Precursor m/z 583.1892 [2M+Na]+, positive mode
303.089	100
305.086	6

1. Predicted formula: C12H16N4O2S
2. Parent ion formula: C24H32N8NaO4S2+
3. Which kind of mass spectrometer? Bruker timsTOF Pro 2
4. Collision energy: stepped 20/40/60 eV
5. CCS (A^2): 230.6
